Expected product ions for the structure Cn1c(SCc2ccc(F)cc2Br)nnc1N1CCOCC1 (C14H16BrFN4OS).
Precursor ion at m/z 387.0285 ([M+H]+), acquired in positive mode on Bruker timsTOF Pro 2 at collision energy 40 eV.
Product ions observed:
HIGH: [186.956]
MID: [108.038 200.075]
LOW: [143.051]
CCS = 173.8
